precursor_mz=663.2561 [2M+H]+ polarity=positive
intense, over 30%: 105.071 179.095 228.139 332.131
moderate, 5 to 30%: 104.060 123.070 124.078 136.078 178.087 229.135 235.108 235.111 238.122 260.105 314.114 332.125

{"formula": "C18H21NO3S", "fragments": "332.131 C18H22NO3S+; 178.087 C10H12NO2+; 105.071 C8H9+", "rdbe": "9", "smiles": "C(c1cccc(C)c1)S(=O)C(C)C(=O)Nc1ccccc1OC", "instrument": "Bruker timsTOF Pro 2", "collision_energy": "40 eV", "ccs": "256.2"}
